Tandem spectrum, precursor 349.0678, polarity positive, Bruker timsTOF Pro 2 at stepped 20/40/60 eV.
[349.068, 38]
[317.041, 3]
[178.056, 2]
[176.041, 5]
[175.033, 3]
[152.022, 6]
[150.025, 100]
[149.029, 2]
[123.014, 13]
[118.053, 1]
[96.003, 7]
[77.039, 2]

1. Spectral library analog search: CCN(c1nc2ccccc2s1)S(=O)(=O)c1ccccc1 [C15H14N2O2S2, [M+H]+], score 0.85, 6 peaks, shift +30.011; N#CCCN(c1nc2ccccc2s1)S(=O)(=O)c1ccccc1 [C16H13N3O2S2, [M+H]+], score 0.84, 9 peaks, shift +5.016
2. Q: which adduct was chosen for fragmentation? [M+H]+
3. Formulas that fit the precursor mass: C16H16N2O3S2 (+0.8 ppm), C11H17ClN6OS2 (+3.3 ppm), C9H10F6N6S (+3.8 ppm), C13H14F2N2O5S (+3.9 ppm); 124 CHNOPSFCl formulas within 10 ppm
4. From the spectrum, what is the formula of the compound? C16H16N2O3S2
5. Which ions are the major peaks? 150.025 C7H6N2S+; 123.014 C6H5NS+; 96.003 C5H4S+
6. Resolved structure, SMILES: c1(N(CCOC)S(=O)(=O)c2ccccc2)nc2ccccc2s1
